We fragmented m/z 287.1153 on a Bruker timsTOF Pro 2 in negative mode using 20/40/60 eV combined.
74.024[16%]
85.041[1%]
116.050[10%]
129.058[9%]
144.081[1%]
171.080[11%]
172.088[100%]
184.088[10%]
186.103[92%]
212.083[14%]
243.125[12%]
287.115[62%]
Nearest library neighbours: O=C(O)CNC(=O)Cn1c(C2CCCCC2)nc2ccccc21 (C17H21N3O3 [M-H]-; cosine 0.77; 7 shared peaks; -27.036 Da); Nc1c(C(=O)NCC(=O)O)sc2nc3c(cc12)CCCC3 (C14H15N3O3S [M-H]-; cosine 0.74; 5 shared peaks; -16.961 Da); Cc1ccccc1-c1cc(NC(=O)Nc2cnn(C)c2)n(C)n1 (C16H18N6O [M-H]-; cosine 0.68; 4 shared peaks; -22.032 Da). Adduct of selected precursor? [M-H]-. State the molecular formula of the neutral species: C14H16N4O3. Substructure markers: 74.024 = glycinate. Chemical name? 2-{2-[3-methyl-5-(2-methylphenyl)-1H-1,2,4-triazol-1-yl]acetamido}acetic acid. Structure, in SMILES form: Cc1nc(-c2ccccc2C)n(CC(=O)NCC(=O)O)n1.
